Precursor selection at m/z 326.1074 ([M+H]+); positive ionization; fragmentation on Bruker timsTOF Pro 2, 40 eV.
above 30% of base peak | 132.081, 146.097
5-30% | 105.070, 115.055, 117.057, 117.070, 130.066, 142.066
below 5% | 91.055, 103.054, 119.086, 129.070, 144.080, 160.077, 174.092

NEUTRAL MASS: 325.0997
FORMULA: C16H15N5OS
DIAGNOSTIC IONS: 91.055 = benzyl/tropylium
SMILES: c1ccc2c(c1)CN(C(=O)Cn1nnc(-c3cccs3)n1)CC2
NAME: 1-(1,2,3,4-tetrahydroisoquinolin-2-yl)-2-[5-(thiophen-2-yl)-2H-1,2,3,4-tetrazol-2-yl]ethan-1-one
